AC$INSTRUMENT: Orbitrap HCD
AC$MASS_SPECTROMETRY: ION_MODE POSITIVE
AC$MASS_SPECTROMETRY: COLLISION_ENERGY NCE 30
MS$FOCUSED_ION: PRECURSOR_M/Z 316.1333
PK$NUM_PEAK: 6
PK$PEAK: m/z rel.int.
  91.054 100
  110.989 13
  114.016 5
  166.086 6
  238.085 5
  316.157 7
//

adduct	[M+H]+
fragments	238.085 C15H12NO2+; 91.054 C7H7+
formula	C21H17NO2
smiles	N#Cc1c(OCc2ccccc2)cccc1OCc1ccccc1
name	2,6-DIBENZYLOXYBENZONITRILE
